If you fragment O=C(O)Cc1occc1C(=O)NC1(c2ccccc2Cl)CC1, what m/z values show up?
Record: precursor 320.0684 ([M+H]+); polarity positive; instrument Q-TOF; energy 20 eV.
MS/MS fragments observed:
125.024;61 C6H5O3+
151.032;11 C9H8Cl+
153.020;21
168.058;100 C9H11ClN+
274.062;16 C15H13ClNO2+
302.058;14 C16H13ClNO3+
320.069;7 C16H15ClNO4+
CCS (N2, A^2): 169.7
